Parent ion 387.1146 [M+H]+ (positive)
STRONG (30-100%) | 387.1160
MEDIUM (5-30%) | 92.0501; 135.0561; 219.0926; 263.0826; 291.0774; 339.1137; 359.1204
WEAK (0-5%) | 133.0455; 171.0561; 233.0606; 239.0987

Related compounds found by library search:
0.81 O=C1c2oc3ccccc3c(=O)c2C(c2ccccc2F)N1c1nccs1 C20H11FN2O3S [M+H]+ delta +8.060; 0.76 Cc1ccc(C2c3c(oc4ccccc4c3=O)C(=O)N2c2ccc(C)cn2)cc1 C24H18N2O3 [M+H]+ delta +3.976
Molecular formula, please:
C23H15FN2O3
Annotated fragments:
359.1204 C22H16FN2O2+; 291.0774 C17H11N2O3+
Functional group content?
lactam, benzene ring, pyridine, aryl fluoride
Deduced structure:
Cc1ccnc(N2C(=O)c3oc4ccccc4c(=O)c3C2c2ccccc2F)c1
Record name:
1-(2-fluorophenyl)-2-(4-methylpyridin-2-yl)-1H,2H,3H,9H-chromeno[2,3-c]pyrrole-3,9-dione
MS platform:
Bruker timsTOF Pro 2
Collision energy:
stepped 20/40/60 eV
CCS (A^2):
185.8
